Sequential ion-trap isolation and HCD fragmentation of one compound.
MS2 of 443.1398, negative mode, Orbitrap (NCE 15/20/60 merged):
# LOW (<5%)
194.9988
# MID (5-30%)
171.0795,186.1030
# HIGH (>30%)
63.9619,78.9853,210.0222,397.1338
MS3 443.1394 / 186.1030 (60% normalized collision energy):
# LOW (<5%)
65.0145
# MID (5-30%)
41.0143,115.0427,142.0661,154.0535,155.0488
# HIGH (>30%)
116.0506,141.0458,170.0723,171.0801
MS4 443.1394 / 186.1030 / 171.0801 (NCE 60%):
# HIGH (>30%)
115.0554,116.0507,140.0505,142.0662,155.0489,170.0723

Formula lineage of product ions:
C21H23N4O5S-, minus C10H11NO5S gives C11H12N3-, minus CH3 gives C10H9N3-
Selected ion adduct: [M+HCOO]-
Based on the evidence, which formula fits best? C20H22N4O3S
Identify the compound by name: 3-(1,3-dimethyl-4-phenyl-1H-pyrazol-5-yl)-1-[4-(methanesulfonylmethyl)phenyl]urea
Candidate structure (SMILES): Cc1nn(C)c(NC(=O)Nc2ccc(CS(C)(=O)=O)cc2)c1-c1ccccc1
